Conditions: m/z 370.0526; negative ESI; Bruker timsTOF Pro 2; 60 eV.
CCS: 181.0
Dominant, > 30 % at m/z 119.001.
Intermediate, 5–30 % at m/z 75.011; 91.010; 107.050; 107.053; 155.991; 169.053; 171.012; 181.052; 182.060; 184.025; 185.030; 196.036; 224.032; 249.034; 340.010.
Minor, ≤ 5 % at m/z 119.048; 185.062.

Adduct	[M-H]-
Neutral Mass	371.0594
Fragments	171.012 C7H7O3S-, 107.050 C7H7O-
Formula	C16H18ClNO5S
Rdbe	8
Smiles	c1(S(=O)(=O)Nc2cc(OC)c(Cl)cc2OC)cc(C)ccc1OC
